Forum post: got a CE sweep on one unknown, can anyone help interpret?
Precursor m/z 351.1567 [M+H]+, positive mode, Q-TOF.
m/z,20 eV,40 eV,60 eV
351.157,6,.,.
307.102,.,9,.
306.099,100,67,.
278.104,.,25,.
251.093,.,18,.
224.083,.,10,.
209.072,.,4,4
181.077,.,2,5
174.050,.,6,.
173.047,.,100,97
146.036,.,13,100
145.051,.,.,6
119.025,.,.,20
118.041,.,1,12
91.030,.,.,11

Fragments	306.099 C16H12N5O2+, 278.104 C15H12N5O+, 224.083 C13H10N3O+, 173.047 C8H5N4O+, 119.025 C6H3N2O+, 91.030 C5H3N2+
Formula	C18H18N6O2
Smiles	CCNC(=O)c1ccc(C)c(NC(=O)c2ccc(-n3cncn3)nc2)c1
